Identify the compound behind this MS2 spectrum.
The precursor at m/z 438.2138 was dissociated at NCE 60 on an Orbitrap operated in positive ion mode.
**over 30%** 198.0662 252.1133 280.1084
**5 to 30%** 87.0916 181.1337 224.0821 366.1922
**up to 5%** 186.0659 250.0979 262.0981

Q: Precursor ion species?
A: [M+H]+
Q: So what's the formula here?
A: C23H27N5O4
Q: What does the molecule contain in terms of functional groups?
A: amide, aniline nitrogen, carbamate, benzene ring, piperidine, piperazine, furan
Q: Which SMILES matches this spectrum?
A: CCOC(=O)N1CCN(C(=O)C2CCN(c3ncnc4c3oc3ccccc34)CC2)CC1
